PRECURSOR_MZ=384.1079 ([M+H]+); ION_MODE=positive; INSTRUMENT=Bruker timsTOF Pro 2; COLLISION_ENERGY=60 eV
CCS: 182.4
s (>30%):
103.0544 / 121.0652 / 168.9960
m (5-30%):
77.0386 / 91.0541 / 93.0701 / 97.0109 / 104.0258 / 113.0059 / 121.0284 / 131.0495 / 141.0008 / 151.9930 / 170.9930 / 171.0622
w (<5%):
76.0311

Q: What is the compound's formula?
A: C18H19F2NO4S
Q: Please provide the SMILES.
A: CCS(=O)(=O)c1ccccc1C(=O)NC(C)c1cccc(OC(F)F)c1
